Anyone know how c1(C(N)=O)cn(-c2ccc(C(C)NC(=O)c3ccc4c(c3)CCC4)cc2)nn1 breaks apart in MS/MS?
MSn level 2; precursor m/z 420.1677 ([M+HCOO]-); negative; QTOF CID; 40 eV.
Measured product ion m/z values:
ms2 <- data.frame(mz_array = c(116.053, 142.071, 185.072, 287.115, 303.149, 374.162),
  intensity_array = c(16, 30, 49, 84, 24, 100))
CCS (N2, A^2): 215.0
